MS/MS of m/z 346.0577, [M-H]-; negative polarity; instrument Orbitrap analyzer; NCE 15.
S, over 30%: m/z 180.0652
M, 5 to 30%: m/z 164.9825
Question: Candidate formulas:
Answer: C17H17NO3S2 (0.0 ppm), C10H19Cl2N3O6 (-0.3 ppm), C9H19ClFN5O2S2 (-0.9 ppm), C15H17ClF2NO2P (-1.1 ppm), C17H12ClF2N3O (+3.7 ppm); 51 CHNOPSFCl formulas within 5 ppm
Question: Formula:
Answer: C17H17NO3S2
Question: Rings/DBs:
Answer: 10
Question: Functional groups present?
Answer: amide; alcohol; furan; thiophene
Question: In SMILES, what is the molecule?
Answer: Cc1cc(C(=O)NCC(O)c2ccc(-c3cccs3)s2)c(C)o1
Question: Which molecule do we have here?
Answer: N-(2-{[2,2'-bithiophene]-5-yl}-2-hydroxyethyl)-2,5-dimethylfuran-3-carboxamide
